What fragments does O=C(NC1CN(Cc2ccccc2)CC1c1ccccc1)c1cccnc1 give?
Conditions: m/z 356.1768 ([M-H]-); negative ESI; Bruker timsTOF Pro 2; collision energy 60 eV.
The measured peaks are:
# ProductMz	Abundance	assignment
78.0349	999	C5H4N-
82.0173	94
103.0299	174	C6H3N2-
116.0498	375	C8H6N-
145.0415	49	C8H5N2O-
147.0546	58	C8H7N2O-
174.0669	137	C9H8N3O-
223.0890	65	C14H11N2O-
CCS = 196.3
